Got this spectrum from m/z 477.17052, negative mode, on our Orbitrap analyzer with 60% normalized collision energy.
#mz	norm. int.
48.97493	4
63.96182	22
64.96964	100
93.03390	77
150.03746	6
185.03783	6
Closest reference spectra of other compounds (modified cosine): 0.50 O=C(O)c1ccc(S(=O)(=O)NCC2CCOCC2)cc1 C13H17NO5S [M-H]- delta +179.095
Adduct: [M+HCOO]-
Formula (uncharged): C22H28N2O5S
Suggested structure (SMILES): COc1ccc(CCS(=O)(=O)NCC2CCN(C(=O)Oc3ccccc3)CC2)cc1
